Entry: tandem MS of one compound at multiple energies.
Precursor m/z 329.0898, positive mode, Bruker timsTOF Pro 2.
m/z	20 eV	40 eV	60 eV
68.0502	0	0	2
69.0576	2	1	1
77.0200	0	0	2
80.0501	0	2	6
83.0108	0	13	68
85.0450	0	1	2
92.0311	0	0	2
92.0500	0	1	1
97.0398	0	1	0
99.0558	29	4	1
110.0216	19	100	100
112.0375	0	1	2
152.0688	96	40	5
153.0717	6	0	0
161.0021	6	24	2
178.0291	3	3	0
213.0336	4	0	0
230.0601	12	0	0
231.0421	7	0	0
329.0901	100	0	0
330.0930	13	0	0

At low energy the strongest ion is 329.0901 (C10H16F3N4O3S+), but at high energy 110.0216 (C3H3F3N+) outgrows it.
Adduct: [M+H]+
Fragments: 230.0601 C8H12N3O3S+; 161.0021 C4H5N2O3S+; 152.0688 C6H9F3N+; 110.0216 C3H3F3N+; 99.0558 C4H7N2O+; 83.0108 C2H2F3+
Formula: C10H15F3N4O3S
Smiles: Cc1onc(N)c1S(=O)(=O)NC1CC(NCC(F)(F)F)C1
